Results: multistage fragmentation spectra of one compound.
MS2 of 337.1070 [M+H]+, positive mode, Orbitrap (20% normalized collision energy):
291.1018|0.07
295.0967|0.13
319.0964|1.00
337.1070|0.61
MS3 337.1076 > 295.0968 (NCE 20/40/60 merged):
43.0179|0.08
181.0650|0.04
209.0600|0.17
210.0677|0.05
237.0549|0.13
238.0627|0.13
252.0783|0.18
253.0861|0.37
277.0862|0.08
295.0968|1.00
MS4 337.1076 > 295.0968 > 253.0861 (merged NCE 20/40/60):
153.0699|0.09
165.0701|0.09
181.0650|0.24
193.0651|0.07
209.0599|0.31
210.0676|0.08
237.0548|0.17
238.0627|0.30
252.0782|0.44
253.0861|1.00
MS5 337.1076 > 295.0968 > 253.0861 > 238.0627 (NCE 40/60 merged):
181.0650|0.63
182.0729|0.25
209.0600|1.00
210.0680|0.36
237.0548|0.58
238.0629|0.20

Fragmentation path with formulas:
C20H17O5+ -(C2H2O)-> C18H15O4+ -(C2H2O)-> C16H13O3+ -(CH3)-> C15H10O3+
1. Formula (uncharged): C20H16O5
2. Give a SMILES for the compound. COc1cccc2c1C(=O)c1ccc3c(c1C2=O)C(=O)CC(C)(O)C3
3. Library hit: 8-O-methyltetrangomycin
